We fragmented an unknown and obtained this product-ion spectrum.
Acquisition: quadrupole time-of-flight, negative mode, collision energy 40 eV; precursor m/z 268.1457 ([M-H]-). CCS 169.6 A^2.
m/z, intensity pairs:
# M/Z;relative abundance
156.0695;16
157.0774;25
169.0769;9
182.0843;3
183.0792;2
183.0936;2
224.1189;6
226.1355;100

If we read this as [M-H]-, the neutral should be 268.1457 + 1.0073 = 269.1530 Da.
Accurate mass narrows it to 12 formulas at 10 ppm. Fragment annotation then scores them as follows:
C16H19N3O +0.6 ppm, 100%
C8H23N5O3S +3.0 ppm, 99%
C14H24NO2P -5.5 ppm, 92%
C9H16FN9 +6.3 ppm, 100%
NOTE: C16H19N3O and C9H16FN9 tie on coverage -> reporting C16H19N3O (+0.6 ppm, RDBE 9)
Main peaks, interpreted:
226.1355 C14H16N3-, loss of ketene (C2H2O)
224.1189 C14H14N3-, loss of C2H4O
169.0769 C11H9N2-, loss of C5H9NO
157.0774 C10H9N2-, loss of C6H9NO
156.0695 C10H8N2-, loss of C6H10NO
The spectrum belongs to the C16H19N3O compound CC(=O)N1CCCC(c2nc(-c3ccccc3)c[nH]2)C1.
